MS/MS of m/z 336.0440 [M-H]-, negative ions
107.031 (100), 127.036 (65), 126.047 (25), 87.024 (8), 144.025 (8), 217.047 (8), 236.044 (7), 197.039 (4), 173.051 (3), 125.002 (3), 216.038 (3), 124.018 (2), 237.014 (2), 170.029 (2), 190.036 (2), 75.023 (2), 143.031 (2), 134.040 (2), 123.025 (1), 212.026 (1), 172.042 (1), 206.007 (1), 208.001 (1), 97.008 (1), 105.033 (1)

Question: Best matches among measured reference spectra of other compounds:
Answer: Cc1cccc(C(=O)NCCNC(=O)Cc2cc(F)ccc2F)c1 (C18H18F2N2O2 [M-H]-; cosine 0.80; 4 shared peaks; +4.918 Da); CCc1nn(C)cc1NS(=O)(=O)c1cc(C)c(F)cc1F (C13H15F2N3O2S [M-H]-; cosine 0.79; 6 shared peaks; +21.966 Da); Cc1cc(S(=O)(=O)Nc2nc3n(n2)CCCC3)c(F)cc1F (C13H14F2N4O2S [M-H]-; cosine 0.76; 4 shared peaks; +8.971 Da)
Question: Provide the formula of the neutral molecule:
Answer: C12H11F4N3O2S
Question: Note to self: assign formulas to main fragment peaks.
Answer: 127.036 C7H5F2-, 126.047 C5H5FN3-, 107.031 C7H4F-
Question: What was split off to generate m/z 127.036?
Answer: C5H5F2N3O2S
Question: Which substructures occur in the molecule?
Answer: sulfonamide, benzene ring, pyrazole, aryl fluoride
Question: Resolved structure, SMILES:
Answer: Cc1cc(F)c(S(=O)(=O)Nc2cn(C)nc2C(F)F)cc1F
Question: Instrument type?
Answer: Bruker timsTOF Pro 2
Question: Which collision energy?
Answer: 60 eV
Question: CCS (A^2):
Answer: 167.7
